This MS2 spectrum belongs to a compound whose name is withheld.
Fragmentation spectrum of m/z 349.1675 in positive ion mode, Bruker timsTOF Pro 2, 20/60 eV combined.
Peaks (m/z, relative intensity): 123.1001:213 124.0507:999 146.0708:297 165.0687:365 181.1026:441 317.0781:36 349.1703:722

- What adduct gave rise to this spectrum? [M+H]+
- Which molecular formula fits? C17H24N4O2S
- Annotated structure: Cc1ccc2c(CCNS(=O)(=O)N(C)C(C)CC#N)cn(C)c2c1
